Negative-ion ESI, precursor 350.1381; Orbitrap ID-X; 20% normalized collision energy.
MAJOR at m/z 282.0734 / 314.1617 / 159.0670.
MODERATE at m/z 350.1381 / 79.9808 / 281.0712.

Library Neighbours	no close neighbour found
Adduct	[M+Cl]-
Formula	C16H21N5O2
Fragments	314.1617 C16H20N5O2-, 159.0670 C8H7N4-
Smiles	COCCC1(CNC(=O)Nc2cccc(-n3ccnn3)c2)CC1
